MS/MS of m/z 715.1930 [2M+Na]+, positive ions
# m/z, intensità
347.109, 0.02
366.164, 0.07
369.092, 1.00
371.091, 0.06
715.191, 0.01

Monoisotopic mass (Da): 346.1021
Predicted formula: C14H22N2O4S2
MS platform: Bruker timsTOF Pro 2
Energy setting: 20 eV
Collision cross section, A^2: 252.0
